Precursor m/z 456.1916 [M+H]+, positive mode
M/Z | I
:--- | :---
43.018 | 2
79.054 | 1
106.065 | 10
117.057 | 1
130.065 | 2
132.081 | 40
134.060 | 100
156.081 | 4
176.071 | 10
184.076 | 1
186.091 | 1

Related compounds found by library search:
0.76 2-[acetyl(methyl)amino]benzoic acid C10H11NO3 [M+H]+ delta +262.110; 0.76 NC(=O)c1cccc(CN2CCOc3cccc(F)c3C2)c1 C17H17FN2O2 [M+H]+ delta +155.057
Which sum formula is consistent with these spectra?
C27H25N3O4
Which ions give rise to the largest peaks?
134.060 C8H8NO+, 132.081 C9H10N+, 106.065 C7H8N+
List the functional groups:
amide; benzene ring
Structure, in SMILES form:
CC(=O)N1CC(C(=O)N2c3ccccc3CCC2C(=O)Nc2ccccc2)Oc2ccccc21
Instrument:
Orbitrap ID-X
Collision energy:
NCE 60
